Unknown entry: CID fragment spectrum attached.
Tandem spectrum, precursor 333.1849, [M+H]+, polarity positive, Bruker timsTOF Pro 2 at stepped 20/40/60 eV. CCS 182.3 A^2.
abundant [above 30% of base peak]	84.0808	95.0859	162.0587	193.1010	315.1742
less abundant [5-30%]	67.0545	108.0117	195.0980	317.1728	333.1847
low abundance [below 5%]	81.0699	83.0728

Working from [M+H]+: M = 333.1849 - 1.0073 = 332.1776 Da.
Mass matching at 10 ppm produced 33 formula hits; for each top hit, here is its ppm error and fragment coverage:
C13H22F2N6O2 +1.2 ppm, 98%
C15H28N2O4S +1.9 ppm, 97%
C16H21FN6O +4.6 ppm, 97%
The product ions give C15H28N2O4S and C13H22F2N6O2 the same support; formula: C15H28N2O4S (+1.9 ppm, RDBE 3).
Breaking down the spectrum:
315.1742 C15H27N2O3S+, loss of water (H2O)
162.0587 C6H12NO2S+, loss of C9H17NO2
108.0117 C2H6NO2S+, loss of C13H23NO2
95.0859 C7H11+, loss of C8H18N2O4S
84.0808 C5H10N+, loss of C10H19NO4S; tetrahydropyridinium (piperidine type)
83.0728 C5H9N+, loss of C10H20NO4S
81.0699 C6H9+, loss of C9H20N2O4S
67.0545 C5H7+, loss of C10H22N2O4S
Proposed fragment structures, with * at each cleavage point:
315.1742 *C1(CC(=O)N(C)C2CCN(S(C)(=O)=O)CC2)CCCCC1
162.0587 *C1CCN(S(C)(=O)=O)CC1
95.0859 *CC1(*)CCCCC1
84.0808 *C1CCN(*)CC1
Name: 2-(1-hydroxycyclohexyl)-N-(1-methanesulfonylpiperidin-4-yl)-N-methylacetamide; Formula: C15H28N2O4S; SMILES: O=S(C)(=O)N1CCC(N(C)C(=O)CC2(O)CCCCC2)CC1
